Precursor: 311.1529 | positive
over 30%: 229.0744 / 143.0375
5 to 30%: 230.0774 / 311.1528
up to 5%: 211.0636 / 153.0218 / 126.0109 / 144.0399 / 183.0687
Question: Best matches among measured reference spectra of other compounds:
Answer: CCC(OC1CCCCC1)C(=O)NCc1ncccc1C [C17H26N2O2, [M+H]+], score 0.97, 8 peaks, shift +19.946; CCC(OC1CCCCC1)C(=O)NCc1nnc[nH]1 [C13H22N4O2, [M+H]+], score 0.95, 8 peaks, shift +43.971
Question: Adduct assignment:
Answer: [M+H]+
Question: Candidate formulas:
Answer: C16H23ClN2O2 (+2.6 ppm), C14H19FN4O3 (+4.9 ppm), C11H21ClF2N6 (-9.0 ppm); 30 CHNOPSFCl formulas within 10 ppm
Question: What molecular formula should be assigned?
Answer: C16H23ClN2O2
Question: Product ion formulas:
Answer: 229.0744 C10H14ClN2O2+; 211.0636 C10H12ClN2O+; 153.0218 C7H6ClN2+; 143.0375 C6H8ClN2+; 126.0109 C6H5ClN+
Question: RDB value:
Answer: 6
Question: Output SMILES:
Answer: C1CCCC(OC(CC)C(=O)NCc2ccc(Cl)cn2)C1
Question: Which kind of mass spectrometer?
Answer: Bruker timsTOF Pro 2
Question: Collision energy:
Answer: 20 eV
Question: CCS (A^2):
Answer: 179.4
